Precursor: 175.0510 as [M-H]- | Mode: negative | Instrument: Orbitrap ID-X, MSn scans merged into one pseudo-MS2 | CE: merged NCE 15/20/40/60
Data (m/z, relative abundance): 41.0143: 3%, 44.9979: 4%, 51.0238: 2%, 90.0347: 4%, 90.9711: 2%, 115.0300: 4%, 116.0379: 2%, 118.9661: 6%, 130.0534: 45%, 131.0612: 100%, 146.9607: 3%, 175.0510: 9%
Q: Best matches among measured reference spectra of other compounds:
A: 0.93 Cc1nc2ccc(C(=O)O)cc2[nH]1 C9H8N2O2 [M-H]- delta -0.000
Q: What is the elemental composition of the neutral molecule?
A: C9H8N2O2
Q: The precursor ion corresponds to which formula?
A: C9H7N2O2-
Q: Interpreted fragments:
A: 131.0612 C8H7N2-; 130.0534 C8H6N2-; 115.0300 C7H3N2-; 44.9979 CHO2-
Q: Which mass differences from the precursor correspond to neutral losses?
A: CO2 (carbon dioxide) to 131.0612
Q: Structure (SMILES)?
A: Cc1c(C(=O)O)ccc2cncn12
Q: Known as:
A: 5-methylimidazo[1,5-a]pyridine-6-carboxylic acid
